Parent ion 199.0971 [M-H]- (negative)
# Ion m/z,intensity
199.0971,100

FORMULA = C10H16O4
PRECURSOR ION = C10H15O4-
RDBE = 3
SMILES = C(=O)(O)C1CCOC2(CCOCC2)C1
INSTRUMENT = Orbitrap ID-X
COLLISION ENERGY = NCE 20
